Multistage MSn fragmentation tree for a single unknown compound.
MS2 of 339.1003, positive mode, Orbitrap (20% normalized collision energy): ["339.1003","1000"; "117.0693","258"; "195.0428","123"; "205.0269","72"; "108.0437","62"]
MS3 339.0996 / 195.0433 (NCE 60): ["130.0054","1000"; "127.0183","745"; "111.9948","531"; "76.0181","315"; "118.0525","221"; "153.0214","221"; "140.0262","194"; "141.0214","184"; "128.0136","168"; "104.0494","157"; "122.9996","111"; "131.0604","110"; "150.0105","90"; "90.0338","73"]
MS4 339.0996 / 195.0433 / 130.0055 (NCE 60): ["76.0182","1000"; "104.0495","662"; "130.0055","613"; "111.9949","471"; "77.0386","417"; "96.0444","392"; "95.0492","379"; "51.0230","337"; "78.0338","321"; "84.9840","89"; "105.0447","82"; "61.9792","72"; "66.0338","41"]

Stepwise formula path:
C18H16ClN4O+, minus C10H8O gives C8H8ClN4+
1. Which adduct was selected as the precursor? [M+H]+
2. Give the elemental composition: C18H15ClN4O
3. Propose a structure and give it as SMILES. O=C(Nc1ccn(-c2ncccc2Cl)n1)C1CCc2ccccc21
